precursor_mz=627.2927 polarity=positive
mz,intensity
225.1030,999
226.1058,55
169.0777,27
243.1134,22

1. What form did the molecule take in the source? [2M+H]+
2. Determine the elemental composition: C17H19N3O3
3. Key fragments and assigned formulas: 225.1030 C14H13N2O+
4. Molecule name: 2-{[1-(4-methylphenyl)-1H,4H,5H,6H-cyclopenta[c]pyrazol-3-yl]formamido}propanoic acid
5. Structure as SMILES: c1(-n2nc(C(=O)NC(C)C(=O)O)c3c2CCC3)ccc(C)cc1
6. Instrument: Bruker timsTOF Pro 2
7. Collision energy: 60 eV
8. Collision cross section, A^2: 243.8
